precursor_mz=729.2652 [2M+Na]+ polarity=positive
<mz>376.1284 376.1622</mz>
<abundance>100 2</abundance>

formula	C19H19N3O4
instrument	Bruker timsTOF Pro 2
collision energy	40 eV
ccs	263.9
